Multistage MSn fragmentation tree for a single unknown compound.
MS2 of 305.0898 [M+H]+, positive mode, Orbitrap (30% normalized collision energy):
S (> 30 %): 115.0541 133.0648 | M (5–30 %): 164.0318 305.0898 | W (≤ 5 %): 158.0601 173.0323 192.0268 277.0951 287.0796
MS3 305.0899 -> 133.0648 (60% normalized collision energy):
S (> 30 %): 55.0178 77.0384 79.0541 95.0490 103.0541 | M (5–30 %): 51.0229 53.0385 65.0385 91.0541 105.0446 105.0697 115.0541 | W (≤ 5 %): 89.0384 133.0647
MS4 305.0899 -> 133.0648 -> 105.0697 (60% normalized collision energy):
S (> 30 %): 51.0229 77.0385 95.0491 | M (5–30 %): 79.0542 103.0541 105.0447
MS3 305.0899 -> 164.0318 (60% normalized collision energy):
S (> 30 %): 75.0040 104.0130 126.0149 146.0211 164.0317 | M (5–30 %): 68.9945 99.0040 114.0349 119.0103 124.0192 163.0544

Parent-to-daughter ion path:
C16H12F3N2O+ -(C7H3F3N2)-> C9H9O+ -(CO)-> C8H9+
formula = C16H11F3N2O
smiles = FC(F)(F)c1ccc(C2=NC3c4ccccc4CC3O2)nc1
